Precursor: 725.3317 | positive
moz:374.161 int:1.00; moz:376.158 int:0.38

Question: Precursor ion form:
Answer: [2M+Na]+
Question: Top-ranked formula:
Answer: C18H26ClN3O2
Question: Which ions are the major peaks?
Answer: 374.161 C18H26ClN3NaO2+
Question: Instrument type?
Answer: Bruker timsTOF Pro 2
Question: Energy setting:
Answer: 20/40/60 eV combined
Question: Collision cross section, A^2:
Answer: 276.8
